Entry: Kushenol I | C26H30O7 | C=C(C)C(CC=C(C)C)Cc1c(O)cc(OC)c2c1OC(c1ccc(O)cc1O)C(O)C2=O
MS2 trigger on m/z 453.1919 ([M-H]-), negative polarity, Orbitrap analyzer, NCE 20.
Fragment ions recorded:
149.024:100 151.040:59 177.019:999 275.164:411 303.159:23 421.164:59 425.195:30 435.180:32 453.190:308
